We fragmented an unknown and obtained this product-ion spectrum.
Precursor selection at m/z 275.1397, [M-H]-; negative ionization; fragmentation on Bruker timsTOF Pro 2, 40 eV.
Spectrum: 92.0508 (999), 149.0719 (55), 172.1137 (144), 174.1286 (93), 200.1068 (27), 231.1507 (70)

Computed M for [M-H]-: 275.1397 + 1.0073 = 276.1470
Within 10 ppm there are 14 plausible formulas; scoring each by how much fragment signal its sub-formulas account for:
C15H20N2O3 -1.5 ppm, 100%
C9H21N6O2P +2.2 ppm, 100%
C8H17FN8O2 +4.1 ppm, 100%
C13H19F3N2O +7.3 ppm, 93%
Result: C15H20N2O3 (-1.5 ppm, RDBE 7). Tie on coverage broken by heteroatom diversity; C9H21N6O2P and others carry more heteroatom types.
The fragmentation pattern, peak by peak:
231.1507 C14H19N2O-, loss of carbon dioxide (CO2)
174.1286 C12H16N-, loss of C3H3NO3
172.1137 C12H14N-, loss of C3H5NO3
149.0719 C8H9N2O-, loss of C7H10O2
92.0508 C6H6N-, loss of C9H13NO3
For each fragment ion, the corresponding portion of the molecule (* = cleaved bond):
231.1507 *CNC(=O)c1ccccc1NC1CCCCC1
174.1286 *c1ccccc1NC1CCCCC1
172.1137 *c1ccccc1NC1CCCCC1
149.0719 *CNC(=O)c1ccccc1N*
Record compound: 2-{[2-(cyclohexylamino)phenyl]formamido}acetic acid [C15H20N2O3] O=C(O)CNC(=O)c1ccccc1NC1CCCCC1
